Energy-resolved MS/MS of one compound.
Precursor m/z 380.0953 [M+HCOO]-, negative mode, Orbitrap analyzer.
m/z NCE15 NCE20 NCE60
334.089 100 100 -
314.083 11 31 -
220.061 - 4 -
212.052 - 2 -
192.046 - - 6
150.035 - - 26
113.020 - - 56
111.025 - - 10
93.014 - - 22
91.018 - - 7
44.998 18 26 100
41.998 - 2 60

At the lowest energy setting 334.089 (C17H14F2NO4-) is the base peak; at the highest, 44.998 (CHO2-) is.
Question: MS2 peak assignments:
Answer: 334.089 C17H14F2NO4-; 314.083 C17H13FNO4-; 113.020 C6H3F2-; 93.014 C6H2F-; 44.998 CHO2-; 41.998 CNO-
Question: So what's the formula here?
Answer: C17H15F2NO4
Question: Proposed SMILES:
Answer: CC(O)(CNC(=O)c1ccc(F)cc1F)c1ccc2c(c1)OCO2
